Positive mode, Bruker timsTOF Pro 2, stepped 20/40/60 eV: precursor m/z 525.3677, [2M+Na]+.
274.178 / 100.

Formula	C15H25NO2
Fragments	274.178 C15H25NNaO2+
